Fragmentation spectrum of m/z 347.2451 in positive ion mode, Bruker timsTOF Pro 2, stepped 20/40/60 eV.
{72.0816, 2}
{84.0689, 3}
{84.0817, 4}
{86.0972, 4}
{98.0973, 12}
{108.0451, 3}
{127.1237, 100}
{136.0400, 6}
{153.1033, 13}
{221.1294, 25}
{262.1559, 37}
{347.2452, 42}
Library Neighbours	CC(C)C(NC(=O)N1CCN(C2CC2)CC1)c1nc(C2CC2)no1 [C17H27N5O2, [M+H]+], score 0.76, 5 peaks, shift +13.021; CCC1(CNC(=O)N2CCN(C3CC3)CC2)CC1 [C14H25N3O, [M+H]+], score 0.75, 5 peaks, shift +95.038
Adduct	[M+H]+
Formula	C19H30N4O2
Fragments	262.1559 C14H20N3O2+; 221.1294 C12H17N2O2+; 153.1033 C8H13N2O+; 127.1237 C7H15N2+; 98.0973 C6H12N+
Neutral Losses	C5H11N (piperidine) to 262.1559
Rdbe	7
Smiles	O=C(NCC(c1ccco1)N1CCCCC1)N1CCN(C2CC2)CC1
